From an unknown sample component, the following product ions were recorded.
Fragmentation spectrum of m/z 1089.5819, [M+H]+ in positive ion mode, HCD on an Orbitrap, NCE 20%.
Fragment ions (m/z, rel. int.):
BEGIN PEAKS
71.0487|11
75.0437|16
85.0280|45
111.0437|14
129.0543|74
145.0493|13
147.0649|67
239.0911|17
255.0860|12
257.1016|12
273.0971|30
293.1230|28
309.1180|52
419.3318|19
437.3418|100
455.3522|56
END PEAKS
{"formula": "C54H88O22", "class": "Prenol lipids / Terpene glycosides", "smiles": "CC1OC(OC2C(OC3CCC4(C)C(CCC5(C)C4C=CC46OCC7(CCC(C)(C)CC74)C(OC4OC(C)C(O)C(O)C4O)CC56C)C3(C)CO)OC(CO)C(O)C2OC2OC(CO)C(O)C(O)C2O)C(O)C(O)C1O"}
